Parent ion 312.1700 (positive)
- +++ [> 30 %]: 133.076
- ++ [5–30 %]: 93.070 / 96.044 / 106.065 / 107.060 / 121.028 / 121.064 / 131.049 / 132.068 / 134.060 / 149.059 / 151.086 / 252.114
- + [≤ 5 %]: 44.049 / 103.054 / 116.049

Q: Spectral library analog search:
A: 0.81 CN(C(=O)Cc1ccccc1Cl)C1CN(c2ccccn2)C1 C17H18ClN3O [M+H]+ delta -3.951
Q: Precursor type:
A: [M+H]+
Q: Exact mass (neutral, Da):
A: 311.1634
Q: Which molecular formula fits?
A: C18H21N3O2
Q: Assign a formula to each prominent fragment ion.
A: 133.076 C8H9N2+, 121.064 C8H9O+, 121.028 C7H5O2+
Q: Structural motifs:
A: amide; benzene ring; pyridine
Q: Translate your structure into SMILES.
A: C1C(N(C)C(=O)c2ccccc2OCC)CN1c1ccccn1
Q: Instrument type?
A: Orbitrap ID-X
Q: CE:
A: NCE 60%
